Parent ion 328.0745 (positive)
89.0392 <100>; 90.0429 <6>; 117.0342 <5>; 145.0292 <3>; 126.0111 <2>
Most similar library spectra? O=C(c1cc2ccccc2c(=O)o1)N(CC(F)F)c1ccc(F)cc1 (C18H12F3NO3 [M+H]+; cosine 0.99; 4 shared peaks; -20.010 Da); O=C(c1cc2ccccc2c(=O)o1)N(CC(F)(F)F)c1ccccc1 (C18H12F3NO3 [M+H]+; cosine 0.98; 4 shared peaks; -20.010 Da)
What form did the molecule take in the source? [M+H]+
Possible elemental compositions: C12H17F3NO2PS (+0.8 ppm), C18H14ClNO3 (+3.1 ppm), C13H12ClF2N5O (-8.0 ppm); 78 CHNOPSFCl formulas within 10 ppm
Elemental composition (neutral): C18H14ClNO3
Which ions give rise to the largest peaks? 145.0292 C9H5O2+, 117.0342 C8H5O+
Any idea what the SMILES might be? CCN(C(=O)c1cc2ccccc2c(=O)o1)c1ccccc1Cl
Chemical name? N-(2-chlorophenyl)-N-ethyl-1-oxo-1H-isochromene-3-carboxamide
MS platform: Bruker timsTOF Pro 2
Energy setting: 60 eV
CCS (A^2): 169.2
